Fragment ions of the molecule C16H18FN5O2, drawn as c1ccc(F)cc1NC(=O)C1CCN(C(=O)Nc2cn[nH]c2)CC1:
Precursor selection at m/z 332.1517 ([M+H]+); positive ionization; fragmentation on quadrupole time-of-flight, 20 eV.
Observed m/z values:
84.080 [6] C5H10N+
110.060 [3] C6H8NO+
112.076 [100] C6H10NO+
138.055 [2] C7H8NO2+
206.097 [9] C12H13FNO+
221.107 [8]
249.104 [72] C13H14FN2O2+
332.152 [9] C16H19FN5O2+
Collision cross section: 180.1
